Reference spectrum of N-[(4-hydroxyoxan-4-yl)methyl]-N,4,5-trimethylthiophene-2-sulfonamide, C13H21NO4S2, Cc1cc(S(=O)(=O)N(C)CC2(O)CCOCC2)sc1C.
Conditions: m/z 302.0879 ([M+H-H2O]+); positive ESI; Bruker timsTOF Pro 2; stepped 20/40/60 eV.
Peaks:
174.9893 (100, C6H7O2S2+), 96.0816 (49, C6H10N+), 127.0223 (44), 208.1166 (44), 97.0656 (39, C6H9O+), 272.0780 (30, C12H18NO2S2+), 99.0272 (26, C5H7S+), 108.0819 (24, C7H10N+), 165.0743 (23), 302.0888 (20, C13H20NO3S2+), 82.0659 (16, C5H8N+), 127.0997 (16, C7H13NO+), 111.0271 (16, C6H7S+), 126.0924 (13, C7H12NO+), 110.0974 (11, C7H12N+), 174.1293 (10), 220.1162 (9), 238.1271 (9), 81.0578 (8, C5H7N+), 98.0972 (8, C6H12N+)
CCS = 163.9
